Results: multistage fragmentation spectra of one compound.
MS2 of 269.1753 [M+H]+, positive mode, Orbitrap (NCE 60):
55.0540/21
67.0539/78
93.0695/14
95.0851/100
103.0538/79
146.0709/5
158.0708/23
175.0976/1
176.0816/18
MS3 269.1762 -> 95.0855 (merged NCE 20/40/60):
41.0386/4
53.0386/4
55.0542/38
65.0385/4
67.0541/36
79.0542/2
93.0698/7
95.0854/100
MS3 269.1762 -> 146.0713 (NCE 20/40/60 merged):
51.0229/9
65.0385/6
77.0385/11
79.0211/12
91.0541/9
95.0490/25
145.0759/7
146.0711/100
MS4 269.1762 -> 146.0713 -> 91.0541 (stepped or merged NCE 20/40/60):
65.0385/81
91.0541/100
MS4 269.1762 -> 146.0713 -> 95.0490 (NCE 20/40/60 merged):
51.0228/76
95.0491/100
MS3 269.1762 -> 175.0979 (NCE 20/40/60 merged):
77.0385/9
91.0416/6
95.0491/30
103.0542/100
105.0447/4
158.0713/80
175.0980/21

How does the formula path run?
C16H21N4+ -(C9H10N4)-> C7H11+
C16H21N4+ -(C8H13N)-> C8H8N3+ -(CHN3)-> C7H7+
C16H21N4+ -(C7H10)-> C9H11N4+
- Elemental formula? C16H20N4
- Annotated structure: c1ccc(-n2cnc(CNC3CC4CCC3C4)n2)cc1
